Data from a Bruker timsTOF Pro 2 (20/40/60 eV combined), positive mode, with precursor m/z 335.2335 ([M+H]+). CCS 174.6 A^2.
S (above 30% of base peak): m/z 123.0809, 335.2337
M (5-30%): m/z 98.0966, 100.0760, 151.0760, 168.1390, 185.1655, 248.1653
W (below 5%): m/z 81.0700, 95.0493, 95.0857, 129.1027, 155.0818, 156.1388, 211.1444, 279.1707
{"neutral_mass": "334.2256", "precursor_ion": "C19H31N2O3+", "neutral_losses": "C4H9NO (morpholine) to 248.1653", "formula": "C19H30N2O3", "groups": "amide, tertiary amine, morpholine, pyrrolidine, furan", "smiles": "CCC1CN(C(=O)C(C)c2cc(C)oc2C)CC1N1CCOCC1", "name": "2-(2,5-dimethylfuran-3-yl)-1-[3-ethyl-4-(morpholin-4-yl)pyrrolidin-1-yl]propan-1-one"}
